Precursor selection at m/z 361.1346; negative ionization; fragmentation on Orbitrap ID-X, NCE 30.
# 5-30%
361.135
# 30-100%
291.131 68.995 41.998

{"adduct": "[M-H]-", "candidate_formulas": "C9H24ClFN8O2S (+0.9 ppm), C15H16F2N8O (+1.0 ppm), C14H23FN4O4S (-1.5 ppm), C15H29Cl2FO4 (-2.3 ppm), C14H20F6N2O2 (-2.8 ppm); 46 CHNOPSFCl formulas within 5 ppm", "formula": "C14H20F6N2O2", "fragments": "291.131 C13H18F3N2O2-, 41.998 CNO-", "diagnostic_ions": "41.998 = cyanate", "smiles": "FC(F)(F)C(=O)NCC1(C)CC(NC(=O)C(F)(F)F)CC(C)(C)C1", "name": "2,2,2-trifluoro-N-({1,3,3-trimethyl-5-[(trifluoroacetyl)amino]cyclohexyl}methyl)acetamide"}
